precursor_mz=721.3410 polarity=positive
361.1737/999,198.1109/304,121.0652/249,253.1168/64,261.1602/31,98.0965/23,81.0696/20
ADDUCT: [2M+H]+
FORMULA: C17H23F3N2O3
FRAGMENTS: 361.1737 C17H24F3N2O3+, 261.1602 C15H21N2O2+, 253.1168 C10H16F3N2O2+, 198.1109 C8H15F3NO+, 121.0652 C8H9O+
DIAGNOSTIC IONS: 121.0652 = methoxybenzyl
GROUPS: methoxy, urea, benzene ring, trifluoromethyl
SMILES: COc1ccc(CNC(=O)NC2CCCC(OCC(F)(F)F)C2)cc1
INSTRUMENT: Bruker timsTOF Pro 2
COLLISION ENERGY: stepped 20/40/60 eV
CCS: 266.2
